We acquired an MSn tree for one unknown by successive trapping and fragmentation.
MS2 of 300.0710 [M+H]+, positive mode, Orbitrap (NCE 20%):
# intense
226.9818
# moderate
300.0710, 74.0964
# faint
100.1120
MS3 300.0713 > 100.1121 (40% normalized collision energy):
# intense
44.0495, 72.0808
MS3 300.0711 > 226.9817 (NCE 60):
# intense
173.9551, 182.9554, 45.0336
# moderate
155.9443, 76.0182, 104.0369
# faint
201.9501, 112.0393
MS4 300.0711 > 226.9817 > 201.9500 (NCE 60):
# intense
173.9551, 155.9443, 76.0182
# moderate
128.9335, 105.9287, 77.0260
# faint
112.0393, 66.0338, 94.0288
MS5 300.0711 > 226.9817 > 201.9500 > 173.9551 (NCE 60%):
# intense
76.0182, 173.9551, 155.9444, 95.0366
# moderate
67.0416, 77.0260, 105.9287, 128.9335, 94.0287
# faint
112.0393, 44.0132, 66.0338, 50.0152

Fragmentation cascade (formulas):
C12H19BrN3O+ -(C6H5BrN2O)-> C6H14N+
C12H19BrN3O+ -(C4H11N)-> C8H8BrN2O+
formula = C12H18BrN3O
smiles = CCN(CC)CCNC(=O)c1ccc(Br)cn1
name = 5-bromo-N-(2-(diethylamino)ethyl)picolinamide
